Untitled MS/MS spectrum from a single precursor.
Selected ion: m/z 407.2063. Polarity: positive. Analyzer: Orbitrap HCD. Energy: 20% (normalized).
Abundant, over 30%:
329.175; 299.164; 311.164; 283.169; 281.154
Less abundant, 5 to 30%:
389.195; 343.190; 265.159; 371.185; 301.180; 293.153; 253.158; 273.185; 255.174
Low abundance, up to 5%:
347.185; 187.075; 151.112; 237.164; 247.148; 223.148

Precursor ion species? [M+H]+. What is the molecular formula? C22H30O7. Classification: Prenol lipids. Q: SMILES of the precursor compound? C12CCC3C45COC(O)(C(O)C4C(C)(C)CCC5OC(C)=O)C3(C(=O)C1=C)C2O. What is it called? Lasiokaurin. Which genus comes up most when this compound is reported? Isodon.
